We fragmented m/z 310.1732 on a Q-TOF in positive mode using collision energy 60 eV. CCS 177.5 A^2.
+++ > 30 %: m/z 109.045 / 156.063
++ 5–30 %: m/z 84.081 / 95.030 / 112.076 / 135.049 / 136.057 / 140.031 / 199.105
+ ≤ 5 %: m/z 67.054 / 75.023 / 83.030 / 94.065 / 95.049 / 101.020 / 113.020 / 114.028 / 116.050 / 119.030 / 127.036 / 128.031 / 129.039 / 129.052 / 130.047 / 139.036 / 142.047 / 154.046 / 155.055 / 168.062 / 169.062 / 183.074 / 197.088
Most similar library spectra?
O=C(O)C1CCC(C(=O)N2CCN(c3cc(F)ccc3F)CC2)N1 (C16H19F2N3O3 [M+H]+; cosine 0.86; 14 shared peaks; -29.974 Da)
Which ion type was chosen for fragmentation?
[M+H]+
Composition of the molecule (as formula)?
C16H21F2N3O
Formula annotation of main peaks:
199.105 C10H13F2N2+, 156.063 C8H8F2N+, 140.031 C7H4F2N+, 127.036 C7H5F2+, 114.028 C6H4F2+, 112.076 C6H10NO+, 95.030 C6H4F+, 84.081 C5H10N+
Give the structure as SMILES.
NC1CCC(C(=O)N2CCN(c3cc(F)ccc3F)CC2)C1
Can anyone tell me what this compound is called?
rac-(1R,3S)-3-[4-(2,5-difluorophenyl)piperazine-1-carbonyl]cyclopentan-1-amine
